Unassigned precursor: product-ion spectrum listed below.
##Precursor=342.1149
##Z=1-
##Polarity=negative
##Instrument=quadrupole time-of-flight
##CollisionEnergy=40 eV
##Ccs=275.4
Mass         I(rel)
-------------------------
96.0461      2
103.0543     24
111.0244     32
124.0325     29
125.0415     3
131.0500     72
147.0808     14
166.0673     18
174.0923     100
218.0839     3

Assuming [M-H]-, subtracting the adduct gives 342.1149 + 1.0073 = 343.1222 Da for the neutral.
formula_candidates=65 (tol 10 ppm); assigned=C19H18FNO4; error=+0.6 ppm; rdbe=11
With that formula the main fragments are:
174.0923 C11H12NO-, loss of C8H5FO3
166.0673 C9H9FNO-, loss of C10H8O3
131.0500 C9H7O-, loss of C10H10FNO3
124.0325 C7H5FO-, loss of C12H12NO3
111.0244 C9H3-, loss of C10H14FNO4
103.0543 C8H7-, loss of C11H10FNO4
Conclusion: 2-[3-(6-fluoro-2,3,4,5-tetrahydro-1,4-benzoxazepin-4-yl)-3-oxopropyl]benzoic acid, C19H18FNO4, O=C(O)c1ccccc1CCC(=O)N1CCOc2cccc(F)c2C1.
